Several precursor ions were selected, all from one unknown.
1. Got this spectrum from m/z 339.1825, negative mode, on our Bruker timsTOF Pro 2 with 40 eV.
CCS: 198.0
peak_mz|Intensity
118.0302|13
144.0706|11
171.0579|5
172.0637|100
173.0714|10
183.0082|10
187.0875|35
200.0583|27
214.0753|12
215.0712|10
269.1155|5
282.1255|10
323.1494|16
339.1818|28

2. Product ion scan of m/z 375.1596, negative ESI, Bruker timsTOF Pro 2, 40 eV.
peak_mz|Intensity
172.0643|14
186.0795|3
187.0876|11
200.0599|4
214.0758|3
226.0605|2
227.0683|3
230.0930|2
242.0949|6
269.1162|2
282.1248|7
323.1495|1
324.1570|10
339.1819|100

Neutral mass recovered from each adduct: 340.1898 from 339.1825 as [M-H]-, 340.1902 from 375.1596 as [M+Cl]-.
Q: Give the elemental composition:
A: C19H24N4O2
Q: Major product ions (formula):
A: from the [M-H]- precursor, 323.1494 C18H19N4O2-; 214.0753 C12H10N2O2-; 200.0583 C11H8N2O2-; 187.0875 C11H11N2O-; 172.0637 C10H8N2O-
Q: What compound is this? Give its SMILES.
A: COc1cccc(-c2nc(C(=O)NC3CC34CCNCC4)c(C)[nH]2)c1
Q: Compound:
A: N-{6-azaspiro[2.5]octan-1-yl}-2-(3-methoxyphenyl)-5-methyl-1H-imidazole-4-carboxamide
